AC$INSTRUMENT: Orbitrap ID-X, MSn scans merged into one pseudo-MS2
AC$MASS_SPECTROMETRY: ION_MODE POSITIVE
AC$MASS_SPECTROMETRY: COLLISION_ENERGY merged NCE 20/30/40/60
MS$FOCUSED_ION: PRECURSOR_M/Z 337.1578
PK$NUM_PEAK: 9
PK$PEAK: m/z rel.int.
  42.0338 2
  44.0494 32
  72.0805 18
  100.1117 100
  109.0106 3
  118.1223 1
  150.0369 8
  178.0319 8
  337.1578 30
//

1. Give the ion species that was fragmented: [M+H]+
2. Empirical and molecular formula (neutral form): C17H24N2O3S
3. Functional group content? ester, lactam, tertiary amine, thioether, benzene ring
4. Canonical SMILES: CCN(CC)CCOC(=O)CC1(C)Sc2ccccc2NC1=O
